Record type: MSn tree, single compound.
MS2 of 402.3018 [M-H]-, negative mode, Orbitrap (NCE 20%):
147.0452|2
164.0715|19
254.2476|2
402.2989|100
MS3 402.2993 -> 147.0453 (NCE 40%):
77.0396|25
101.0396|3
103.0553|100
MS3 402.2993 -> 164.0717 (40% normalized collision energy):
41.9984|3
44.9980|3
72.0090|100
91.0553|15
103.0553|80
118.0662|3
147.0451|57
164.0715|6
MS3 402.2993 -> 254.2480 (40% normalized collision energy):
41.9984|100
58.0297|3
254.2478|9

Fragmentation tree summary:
C25H40NO3- -(C16H33NO)-> C9H7O2-
C25H40NO3- -(C16H30O)-> C9H10NO2-
C25H40NO3- -(C9H8O2)-> C16H32NO-
Give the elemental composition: C25H41NO3. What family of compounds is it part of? Carboxylic acids and derivatives / Amino acids, peptides, and analogues. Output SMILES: CC(C)CCCCCCCCCCCCC(=O)NC(Cc1ccccc1)C(=O)O.
